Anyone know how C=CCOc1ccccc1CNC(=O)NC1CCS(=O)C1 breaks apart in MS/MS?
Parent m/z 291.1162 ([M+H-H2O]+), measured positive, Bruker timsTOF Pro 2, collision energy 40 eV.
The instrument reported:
strong (>30%): 85.0104 [C4H5S+] 91.0542 [C7H7+] 102.0374 [C4H8NS+]
medium (5-30%): 107.0491 [C7H7O+] 119.0854 [C9H11+] 147.0811 [C10H11O+]
weak (<5%): 69.0576 [C4H7N+] 101.0297 [C4H7NS+] 129.0709 [C10H9+] 132.0564 [C9H8O+] 132.0601
CCS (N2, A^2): 161.4
